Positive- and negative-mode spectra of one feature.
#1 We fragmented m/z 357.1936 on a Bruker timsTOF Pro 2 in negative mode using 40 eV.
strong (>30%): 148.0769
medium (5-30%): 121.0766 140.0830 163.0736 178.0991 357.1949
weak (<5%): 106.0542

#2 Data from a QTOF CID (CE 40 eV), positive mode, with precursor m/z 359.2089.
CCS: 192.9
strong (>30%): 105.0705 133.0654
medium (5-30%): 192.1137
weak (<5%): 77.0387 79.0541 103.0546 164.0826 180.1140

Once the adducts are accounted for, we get 358.2009 from 357.1936 as [M-H]-; 358.2016 from 359.2089 as [M+H]+.
1. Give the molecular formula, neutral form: C19H26N4O3
2. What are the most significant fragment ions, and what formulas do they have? from the [M-H]- precursor, 178.0991 C9H12N3O-, 148.0769 C9H10NO-, 140.0830 C6H10N3O-
3. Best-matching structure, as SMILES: Cc1cc(C)cc(C(=O)NCC2CC(c3nn(C)c(=O)n3C)CC2O)c1
